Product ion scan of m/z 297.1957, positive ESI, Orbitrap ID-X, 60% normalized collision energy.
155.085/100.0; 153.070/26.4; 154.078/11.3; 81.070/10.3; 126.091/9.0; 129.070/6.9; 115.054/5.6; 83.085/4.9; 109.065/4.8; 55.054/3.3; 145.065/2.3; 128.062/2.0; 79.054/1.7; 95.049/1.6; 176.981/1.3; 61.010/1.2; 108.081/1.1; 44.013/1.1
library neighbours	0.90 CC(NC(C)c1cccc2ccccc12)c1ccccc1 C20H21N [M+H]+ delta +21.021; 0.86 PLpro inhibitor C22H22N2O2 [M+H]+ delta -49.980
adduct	[M+H]+
formula	C19H24N2O
rdbe	9
smiles	CC(NC(=O)C1CCCC1CN)c1cccc2ccccc12
